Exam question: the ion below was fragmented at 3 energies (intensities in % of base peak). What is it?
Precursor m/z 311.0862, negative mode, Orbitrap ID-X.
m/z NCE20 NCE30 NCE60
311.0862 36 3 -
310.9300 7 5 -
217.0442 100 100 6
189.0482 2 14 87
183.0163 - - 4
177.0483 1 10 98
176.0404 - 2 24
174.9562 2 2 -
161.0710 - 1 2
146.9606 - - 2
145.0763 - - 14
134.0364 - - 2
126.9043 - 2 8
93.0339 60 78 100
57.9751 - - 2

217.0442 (C11H9N2OS-) is most intense at low collision energy but is overtaken by 93.0339 (C6H5O-) at high collision energy.
adduct	[M-H]-
fragments	217.0442 C11H9N2OS-, 189.0482 C10H9N2S-, 177.0483 C9H9N2S-, 176.0404 C9H8N2S-, 145.0763 C9H9N2-, 93.0339 C6H5O-
formula	C17H16N2O2S
smiles	c1cc(O)ccc1C(=O)CSc1nc2cc(C)c(C)cc2[nH]1
